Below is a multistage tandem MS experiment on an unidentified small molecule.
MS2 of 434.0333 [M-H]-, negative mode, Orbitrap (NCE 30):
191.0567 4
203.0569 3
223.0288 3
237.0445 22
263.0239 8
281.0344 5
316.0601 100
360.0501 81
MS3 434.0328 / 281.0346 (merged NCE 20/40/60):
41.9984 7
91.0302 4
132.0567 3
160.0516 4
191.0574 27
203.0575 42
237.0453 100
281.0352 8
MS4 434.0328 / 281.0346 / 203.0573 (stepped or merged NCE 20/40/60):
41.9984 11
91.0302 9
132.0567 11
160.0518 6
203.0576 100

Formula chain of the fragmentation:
C17H13ClN5O5S-, minus C7H4ClNO gives C10H9N4O4S-, minus CH2O2S gives C9H7N4O2-
FORMULA: C17H14ClN5O5S
SMILES: O=C(O)CCc1nc2c(=O)[nH]c(SCC(=O)Nc3cccc(Cl)c3)nc2[nH]c1=O
